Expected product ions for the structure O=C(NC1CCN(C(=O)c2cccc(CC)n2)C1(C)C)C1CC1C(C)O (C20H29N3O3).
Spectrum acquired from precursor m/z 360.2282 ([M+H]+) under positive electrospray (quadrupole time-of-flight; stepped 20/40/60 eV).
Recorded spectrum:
high (>30%)	98.097 [C6H12N+], 106.065 [C7H8N+], 163.087 [C9H11N2O+], 360.229 [C20H30N3O3+]
mid (5-30%)	79.054 [C6H7+], 134.060 [C8H8NO+], 151.087 [C8H11N2O+], 342.218 [C20H28N3O2+]
CCS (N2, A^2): 186.6
